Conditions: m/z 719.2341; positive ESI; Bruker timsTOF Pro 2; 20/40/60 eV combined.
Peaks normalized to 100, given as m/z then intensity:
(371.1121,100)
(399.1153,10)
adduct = [2M+Na]+
formula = C19H16N4O3
precursor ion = C38H32N8NaO6+
